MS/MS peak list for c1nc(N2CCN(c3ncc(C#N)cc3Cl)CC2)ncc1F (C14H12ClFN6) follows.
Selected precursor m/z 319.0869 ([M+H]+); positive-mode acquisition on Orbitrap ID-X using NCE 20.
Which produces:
'133.076': 15
'140.062': 26
'162.974': 25
'180.032': 100
'180.984': 41
'295.088': 6
'319.087': 78
